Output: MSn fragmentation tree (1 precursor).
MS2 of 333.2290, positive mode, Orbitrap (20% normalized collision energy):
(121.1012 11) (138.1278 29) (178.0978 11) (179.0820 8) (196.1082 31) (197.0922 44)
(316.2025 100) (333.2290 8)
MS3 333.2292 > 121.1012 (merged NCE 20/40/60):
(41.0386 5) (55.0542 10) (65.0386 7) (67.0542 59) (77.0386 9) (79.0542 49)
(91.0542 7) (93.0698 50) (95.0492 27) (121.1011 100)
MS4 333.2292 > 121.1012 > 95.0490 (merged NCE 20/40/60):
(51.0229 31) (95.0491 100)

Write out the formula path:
C18H29N4O2+ -(C9H16N4O2)-> C9H13+
Q: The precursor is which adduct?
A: [M+H]+
Q: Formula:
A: C18H28N4O2
Q: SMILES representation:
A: Cc1nc(C(C)C)[nH]c(=O)c1C(=O)NC1C2CCCC1CC(N)C2
